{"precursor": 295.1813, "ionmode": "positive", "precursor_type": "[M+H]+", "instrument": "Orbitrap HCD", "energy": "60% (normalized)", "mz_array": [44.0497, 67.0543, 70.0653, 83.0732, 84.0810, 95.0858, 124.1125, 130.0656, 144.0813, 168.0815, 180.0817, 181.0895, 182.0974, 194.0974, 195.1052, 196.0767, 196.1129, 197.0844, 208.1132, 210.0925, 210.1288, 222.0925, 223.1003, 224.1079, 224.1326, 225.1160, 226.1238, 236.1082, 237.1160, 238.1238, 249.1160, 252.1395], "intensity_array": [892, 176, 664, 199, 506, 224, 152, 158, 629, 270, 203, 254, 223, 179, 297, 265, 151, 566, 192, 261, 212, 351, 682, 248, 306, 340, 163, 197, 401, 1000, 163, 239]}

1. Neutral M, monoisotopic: 294.1732
2. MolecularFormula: C19H22N2O
3. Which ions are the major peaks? 238.1238 C16H16NO+; 237.1160 C16H15NO+; 223.1003 C15H13NO+; 197.0844 C13H11NO+; 144.0813 C10H10N+; 84.0810 C5H10N+; 70.0653 C4H8N+; 44.0497 C2H6N+
4. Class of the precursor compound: Alkaloids and derivatives > Eburnan-type alkaloids
5. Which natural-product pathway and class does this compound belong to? Alkaloids; Tryptophan alkaloids
6. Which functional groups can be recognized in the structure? tertiary amine; benzene ring; indole; piperidine
7. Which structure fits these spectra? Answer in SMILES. CCC12CCCN3CCc4c(n(c5ccccc45)C(=O)C1)C32
8. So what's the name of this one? eburnamonine
9. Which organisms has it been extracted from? Kopsia griffithii, Kopsia pauciflora and 11 more
